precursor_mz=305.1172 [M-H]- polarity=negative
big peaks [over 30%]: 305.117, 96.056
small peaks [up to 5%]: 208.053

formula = C15H19ClN4O
rdbe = 8
groups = amide, benzene ring, aryl chloride
smiles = Cc1nc(C)n(C(C)CC(=O)Nc2cc(Cl)ccc2C)n1
instrument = Orbitrap ID-X
collision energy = NCE 20/30/60 merged
